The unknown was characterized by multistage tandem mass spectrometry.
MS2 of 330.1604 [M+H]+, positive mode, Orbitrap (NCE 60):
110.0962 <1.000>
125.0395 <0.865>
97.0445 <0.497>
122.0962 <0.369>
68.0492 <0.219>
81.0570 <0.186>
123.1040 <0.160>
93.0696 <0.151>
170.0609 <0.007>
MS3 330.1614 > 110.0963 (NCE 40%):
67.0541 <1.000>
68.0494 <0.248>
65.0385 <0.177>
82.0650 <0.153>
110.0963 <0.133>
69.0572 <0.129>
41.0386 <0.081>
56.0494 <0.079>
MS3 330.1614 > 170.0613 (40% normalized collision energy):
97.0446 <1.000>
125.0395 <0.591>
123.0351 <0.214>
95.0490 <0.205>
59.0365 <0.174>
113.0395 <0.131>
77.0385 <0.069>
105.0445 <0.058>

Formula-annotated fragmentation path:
C18H21FN3O2+ -(C11H9FN2O2)-> C7H12N+
C18H21FN3O2+ -(C10H12N2)-> C8H9FNO2+
{"formula": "C18H20FN3O2", "smiles": "O=C(COc1ccccc1F)N1C2CCC1CC(n1cccn1)C2"}
